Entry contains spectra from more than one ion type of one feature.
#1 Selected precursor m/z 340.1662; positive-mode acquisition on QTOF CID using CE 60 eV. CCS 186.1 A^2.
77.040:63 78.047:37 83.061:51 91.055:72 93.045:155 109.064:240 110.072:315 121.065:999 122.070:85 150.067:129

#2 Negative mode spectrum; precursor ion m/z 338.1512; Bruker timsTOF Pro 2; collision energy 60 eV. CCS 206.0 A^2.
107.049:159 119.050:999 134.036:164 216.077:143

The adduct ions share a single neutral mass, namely 339.1589 from 340.1662 as [M+H]+, 339.1585 from 338.1512 as [M-H]-.
{"formula": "C19H21N3O3", "fragments": "from the [M-H]- precursor, 216.077 C11H10N3O2-; 134.036 C6H4N3O-; 119.050 C8H7O-; 107.049 C7H7O-", "name": "N-{5-[3-(4-methoxyphenyl)propanamido]pyridin-2-yl}cyclopropanecarboxamide", "smiles": "C1CC1C(=O)Nc1ccc(NC(=O)CCc2ccc(OC)cc2)cn1"}
